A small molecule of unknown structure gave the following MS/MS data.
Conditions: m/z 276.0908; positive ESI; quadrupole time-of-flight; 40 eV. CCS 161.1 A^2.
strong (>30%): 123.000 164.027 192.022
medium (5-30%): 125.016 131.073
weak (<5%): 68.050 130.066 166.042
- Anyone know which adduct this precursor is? [M+H]+
- What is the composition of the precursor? C14H15ClN3O+
- Key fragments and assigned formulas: 192.022 C10H7ClNO+; 166.042 C9H9ClN+; 164.027 C9H7ClN+; 131.073 C9H9N+
- Provide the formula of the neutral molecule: C14H14ClN3O
- Calculate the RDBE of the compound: 9
- Canonical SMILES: CC(CC#N)NC(=O)c1c(Cl)c2ccccc2n1C
